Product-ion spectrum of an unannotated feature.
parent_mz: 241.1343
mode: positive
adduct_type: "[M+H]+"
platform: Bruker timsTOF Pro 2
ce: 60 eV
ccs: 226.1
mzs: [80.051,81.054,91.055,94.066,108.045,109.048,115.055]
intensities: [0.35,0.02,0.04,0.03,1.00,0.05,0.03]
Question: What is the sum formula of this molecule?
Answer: C15H16N2O
Question: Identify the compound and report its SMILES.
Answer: Cc1cc(C(=O)N2CCC2c2ccccc2)c[nH]1
